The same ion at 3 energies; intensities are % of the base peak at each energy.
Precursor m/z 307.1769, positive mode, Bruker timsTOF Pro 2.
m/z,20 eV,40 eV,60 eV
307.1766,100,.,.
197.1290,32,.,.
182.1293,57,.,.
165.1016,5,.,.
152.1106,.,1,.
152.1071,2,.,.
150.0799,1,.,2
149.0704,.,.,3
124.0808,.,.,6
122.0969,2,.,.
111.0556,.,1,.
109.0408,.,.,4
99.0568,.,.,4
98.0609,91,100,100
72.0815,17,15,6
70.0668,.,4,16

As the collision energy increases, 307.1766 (C15H23N4O3+) gives way to 98.0609 (C5H8NO+) as the dominant ion.
- What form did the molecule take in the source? [M+H]+
- Give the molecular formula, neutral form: C15H22N4O3
- In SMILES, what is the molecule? CC(C)C(NC(=O)C1CCCC(=O)N1)c1nc(C2CC2)no1
